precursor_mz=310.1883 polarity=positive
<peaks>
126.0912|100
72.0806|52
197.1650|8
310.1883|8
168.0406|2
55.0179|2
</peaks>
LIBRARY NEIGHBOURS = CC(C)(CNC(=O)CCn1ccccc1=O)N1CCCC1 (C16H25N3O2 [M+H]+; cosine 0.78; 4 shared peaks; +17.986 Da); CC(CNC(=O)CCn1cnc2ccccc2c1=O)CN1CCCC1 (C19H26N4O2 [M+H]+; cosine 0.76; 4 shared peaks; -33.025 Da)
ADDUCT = [M+H]+
FORMULA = C14H23N5O3
FRAGMENTS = 197.1650 C11H21N2O+; 126.0912 C7H12NO+; 72.0806 C4H10N+
GROUPS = amide, tertiary amine, nitro, pyrrolidine, pyrazole
SMILES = C(=O)(CCn1cc([N+](=O)[O-])cn1)NCC(C)(C)N1CCCC1
INSTRUMENT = Orbitrap ID-X
COLLISION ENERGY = NCE 30
